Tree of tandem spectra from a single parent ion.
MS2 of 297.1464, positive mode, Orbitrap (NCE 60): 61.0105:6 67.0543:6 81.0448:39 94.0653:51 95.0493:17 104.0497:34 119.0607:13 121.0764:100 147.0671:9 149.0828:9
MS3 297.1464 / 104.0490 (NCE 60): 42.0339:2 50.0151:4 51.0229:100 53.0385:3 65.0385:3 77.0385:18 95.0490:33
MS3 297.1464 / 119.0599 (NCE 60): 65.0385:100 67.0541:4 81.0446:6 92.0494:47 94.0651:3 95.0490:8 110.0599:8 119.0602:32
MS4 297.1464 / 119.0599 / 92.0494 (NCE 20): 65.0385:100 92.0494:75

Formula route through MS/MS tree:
C15H17N6O+, minus C8H11N5O gives C7H6N+
C15H17N6O+, minus C8H10N4O gives C7H7N2+, minus CHN gives C6H6N+
Q: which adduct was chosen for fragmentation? [M+H]+. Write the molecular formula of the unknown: C15H16N6O. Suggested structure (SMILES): Cc1[nH]nc2ncc(NC(=O)C3CCn4cncc4C3)cc12.
